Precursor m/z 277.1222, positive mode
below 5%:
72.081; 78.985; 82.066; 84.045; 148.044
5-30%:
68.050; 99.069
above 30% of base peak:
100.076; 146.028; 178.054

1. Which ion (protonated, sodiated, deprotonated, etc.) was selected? [M+H]+
2. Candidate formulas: C11H17F5O2 (+0.2 ppm), C11H20N2O4S (+2.0 ppm), C6H15F3N6O3 (-3.1 ppm), C7H19F2N4O3P (-4.9 ppm), C12H21O5P (+8.2 ppm); 27 CHNOPSFCl formulas within 10 ppm
3. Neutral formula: C11H20N2O4S
4. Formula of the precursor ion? C11H21N2O4S+
5. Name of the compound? (2S,4S)-1-methanesulfonyl-4-methoxy-2-(pyrrolidine-1-carbonyl)pyrrolidine
6. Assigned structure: COC1CC(C(=O)N2CCCC2)N(S(C)(=O)=O)C1
7. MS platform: Bruker timsTOF Pro 2
8. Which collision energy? 40 eV
9. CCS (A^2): 156.1
